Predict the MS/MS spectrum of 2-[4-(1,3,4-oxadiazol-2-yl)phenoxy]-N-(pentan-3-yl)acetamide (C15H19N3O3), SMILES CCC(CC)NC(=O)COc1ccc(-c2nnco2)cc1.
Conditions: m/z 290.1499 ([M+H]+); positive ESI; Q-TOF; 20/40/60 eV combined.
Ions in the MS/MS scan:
mz,intensity
93.034,12
120.045,6
121.029,100
163.051,77
175.051,28
178.050,7
220.072,70
290.151,63
CCS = 176.2
